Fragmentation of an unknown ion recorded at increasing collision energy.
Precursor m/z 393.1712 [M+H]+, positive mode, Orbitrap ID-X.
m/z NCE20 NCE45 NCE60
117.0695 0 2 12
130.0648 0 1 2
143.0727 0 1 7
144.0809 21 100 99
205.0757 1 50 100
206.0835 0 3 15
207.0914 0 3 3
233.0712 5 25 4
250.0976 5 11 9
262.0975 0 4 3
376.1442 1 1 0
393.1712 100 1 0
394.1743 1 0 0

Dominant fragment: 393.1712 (C25H21N4O+) at low energy, 205.0757 (C14H9N2+) at high energy.
1. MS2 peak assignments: 250.0976 C15H12N3O+, 233.0712 C15H9N2O+, 206.0835 C14H10N2+, 205.0757 C14H9N2+, 144.0809 C10H10N+
2. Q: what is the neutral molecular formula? C25H20N4O
3. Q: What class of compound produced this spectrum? Quinolines and derivatives / Quinoline carboxamides
4. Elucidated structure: O=C(NCCc1c[nH]c2ccccc12)c1cc(-c2cccnc2)nc2ccccc12
